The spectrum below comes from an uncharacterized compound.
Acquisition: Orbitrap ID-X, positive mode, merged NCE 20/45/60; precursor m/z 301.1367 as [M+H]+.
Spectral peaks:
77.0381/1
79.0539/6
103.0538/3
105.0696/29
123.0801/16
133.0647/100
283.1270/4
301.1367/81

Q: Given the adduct [M+H]+, what is the neutral mass? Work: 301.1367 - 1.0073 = 300.1294 Da.
formula_candidates=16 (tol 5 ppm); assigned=C17H20N2OS; error=-0.7 ppm; rdbe=9
Subformula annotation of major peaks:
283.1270 C17H19N2S+, loss of water (H2O)
133.0647 C9H9O+, loss of C8H12N2S
105.0696 C8H9+, loss of C9H12N2OS
Pretty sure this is C1(C)CCc2nc(NC(=O)c3cc(C)cc(C)c3)sc2C1 - formula checks out as C17H20N2OS.
